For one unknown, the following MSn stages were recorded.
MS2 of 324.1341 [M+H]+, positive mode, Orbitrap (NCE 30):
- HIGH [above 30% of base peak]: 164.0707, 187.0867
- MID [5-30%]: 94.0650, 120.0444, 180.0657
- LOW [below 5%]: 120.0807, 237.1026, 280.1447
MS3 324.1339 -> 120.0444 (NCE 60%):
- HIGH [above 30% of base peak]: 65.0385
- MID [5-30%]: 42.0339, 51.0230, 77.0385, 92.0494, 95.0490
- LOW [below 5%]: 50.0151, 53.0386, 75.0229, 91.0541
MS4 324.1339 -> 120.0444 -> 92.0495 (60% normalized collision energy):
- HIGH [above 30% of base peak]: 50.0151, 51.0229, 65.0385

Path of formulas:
C18H18N3O3+ -(C11H12N2O2)-> C7H6NO+ -(CO)-> C6H6N+
{"formula": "C18H17N3O3", "smiles": "Cc1ccc(C(=O)OCCn2c(C)nc3ccccc3c2=O)cn1", "name": "2-(2-methyl-4-oxo-3(4H)-quinazolinyl)ethyl 6-methylnicotinate"}
